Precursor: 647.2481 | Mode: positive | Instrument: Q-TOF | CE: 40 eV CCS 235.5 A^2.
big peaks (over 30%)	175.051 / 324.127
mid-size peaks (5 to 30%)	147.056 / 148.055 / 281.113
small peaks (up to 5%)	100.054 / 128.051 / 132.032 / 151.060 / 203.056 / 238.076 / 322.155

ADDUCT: [2M+H]+
FORMULA: C14H15F2N5O2
SMILES: COc1ccc(C(=O)N(CC(F)F)C2CC2)cc1-n1cnnn1
NAME: N-cyclopropyl-N-(2,2-difluoroethyl)-4-methoxy-3-(1H-1,2,3,4-tetrazol-1-yl)benzamide
